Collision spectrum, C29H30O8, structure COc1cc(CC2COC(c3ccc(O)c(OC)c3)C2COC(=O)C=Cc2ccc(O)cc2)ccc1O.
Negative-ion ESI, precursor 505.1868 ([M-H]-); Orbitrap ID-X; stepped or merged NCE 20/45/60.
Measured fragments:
"Ion m/z","INTENSITY","assignment"
"117.0345","28","C8H5O-"
"118.0422","5","C8H6O-"
"119.0501","88","C8H7O-"
"121.0294","3","C7H5O2-"
"123.0087","2",""
"145.0295","70","C9H5O2-"
"163.0400","100","C9H7O3-"
"165.0194","2",""
"168.0063","2",""
"169.0144","3",""
"169.1232","3",""
"177.0555","8","C10H9O3-"
"211.0247","11",""
"231.1221","5",""
"271.0451","3",""
"505.1846","34","C29H29O8-"
